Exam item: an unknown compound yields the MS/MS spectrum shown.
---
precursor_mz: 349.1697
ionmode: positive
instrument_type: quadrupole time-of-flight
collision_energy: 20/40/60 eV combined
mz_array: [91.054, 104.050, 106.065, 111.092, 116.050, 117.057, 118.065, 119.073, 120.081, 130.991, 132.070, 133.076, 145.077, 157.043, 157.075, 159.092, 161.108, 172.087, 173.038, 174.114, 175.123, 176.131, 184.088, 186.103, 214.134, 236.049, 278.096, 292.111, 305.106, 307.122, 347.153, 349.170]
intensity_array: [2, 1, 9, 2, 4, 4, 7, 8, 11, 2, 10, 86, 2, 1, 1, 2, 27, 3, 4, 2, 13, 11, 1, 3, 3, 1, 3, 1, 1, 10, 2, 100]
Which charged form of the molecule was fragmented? [M+H]+
What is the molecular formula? C17H24N4O2S
Canonical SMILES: N(c1cccc2c1CN(C(C)C)C2)S(=O)(=O)c1cn(C(C)C)cn1
What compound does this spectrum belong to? 1-(propan-2-yl)-N-[2-(propan-2-yl)-2,3-dihydro-1H-isoindol-4-yl]-1H-imidazole-4-sulfonamide
